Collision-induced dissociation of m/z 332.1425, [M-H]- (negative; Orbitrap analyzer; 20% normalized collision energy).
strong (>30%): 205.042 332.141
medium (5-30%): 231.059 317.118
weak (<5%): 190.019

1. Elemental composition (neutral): C17H23N3O2S
2. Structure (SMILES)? COc1ccc(-c2cnc(SCCNC(=O)C(C)(C)C)[nH]2)cc1
3. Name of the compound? N-(2-((5-(4-methoxyphenyl)-1H-imidazol-2-yl)thio)ethyl)pivalamide
